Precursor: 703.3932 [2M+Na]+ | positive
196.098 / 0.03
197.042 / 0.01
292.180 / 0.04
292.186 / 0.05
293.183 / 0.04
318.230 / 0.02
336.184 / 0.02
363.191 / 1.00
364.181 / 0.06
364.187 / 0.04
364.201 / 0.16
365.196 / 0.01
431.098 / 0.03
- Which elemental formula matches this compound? C18H24N6O
- Which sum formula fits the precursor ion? C36H48N12NaO2+
- Which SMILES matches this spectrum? CCCn1c(CN2CCC(O)(Cn3ccnn3)C2)nc2ccccc21
- Instrument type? Bruker timsTOF Pro 2
- Which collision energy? 40 eV
- Collision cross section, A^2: 253.3
